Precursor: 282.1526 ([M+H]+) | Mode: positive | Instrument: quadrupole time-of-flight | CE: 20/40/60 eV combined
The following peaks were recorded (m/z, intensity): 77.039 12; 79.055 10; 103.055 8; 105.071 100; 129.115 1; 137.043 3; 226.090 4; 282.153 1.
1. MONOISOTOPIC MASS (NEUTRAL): 281.1449
2. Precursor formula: C15H24NO2S+
3. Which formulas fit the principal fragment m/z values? 105.071 C8H9+; 79.055 C6H7+; 77.039 C6H5+
4. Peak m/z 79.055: C6H7+
5. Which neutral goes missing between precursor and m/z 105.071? C7H15NO2S
6. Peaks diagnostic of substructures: 77.039 = phenyl
7. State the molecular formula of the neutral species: C15H23NO2S
8. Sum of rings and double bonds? 5
9. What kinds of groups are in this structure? amide; benzene ring
10. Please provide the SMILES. Cc1cccc(CS(=O)C(C)C(=O)NC(C)(C)C)c1
11. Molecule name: N-tert-butyl-2-[(3-methylphenyl)methanesulfinyl]propanamide
